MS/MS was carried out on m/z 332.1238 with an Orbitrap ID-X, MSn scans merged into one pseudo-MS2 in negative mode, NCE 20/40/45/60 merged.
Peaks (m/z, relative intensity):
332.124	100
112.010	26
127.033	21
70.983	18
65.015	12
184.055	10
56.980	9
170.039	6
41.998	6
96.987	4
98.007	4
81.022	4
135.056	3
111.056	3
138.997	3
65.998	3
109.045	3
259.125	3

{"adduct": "[M-H]-", "candidate_formulas": "C17H20FN3OS (-0.1 ppm), C9H22ClF2N7S (-1.0 ppm), C10H24ClN3O7 (+2.4 ppm); 23 CHNOPSFCl formulas within 5 ppm", "formula": "C17H20FN3OS", "fragments": "184.055 C7H10N3OS-, 127.033 C5H7N2S-, 112.010 C4H4N2S-", "rdbe": "9", "smiles": "CNc1snc(C)c1C(=O)N1CCC(Cc2ccc(F)cc2)C1"}
